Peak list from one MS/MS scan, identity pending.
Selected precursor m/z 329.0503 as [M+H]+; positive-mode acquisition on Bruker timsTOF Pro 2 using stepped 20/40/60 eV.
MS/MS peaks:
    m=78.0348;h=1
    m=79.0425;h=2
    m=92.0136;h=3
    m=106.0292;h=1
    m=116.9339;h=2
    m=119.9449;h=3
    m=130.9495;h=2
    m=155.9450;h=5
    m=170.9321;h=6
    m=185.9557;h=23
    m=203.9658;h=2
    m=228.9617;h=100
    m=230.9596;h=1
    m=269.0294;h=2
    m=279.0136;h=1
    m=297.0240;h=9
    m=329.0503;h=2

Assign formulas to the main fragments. 297.0240 C12H14BrN2O2+, 228.9617 C7H6BrN2O2+, 185.9557 C6H5BrNO+, 170.9321 C5H2BrNO+, 155.9450 C5H3BrN+. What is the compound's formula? C13H17BrN2O3. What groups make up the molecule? amide, methoxy, pyridine, aryl bromide. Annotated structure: COc1cc(NC(=O)C(C)(OC)C2CC2)ncc1Br.
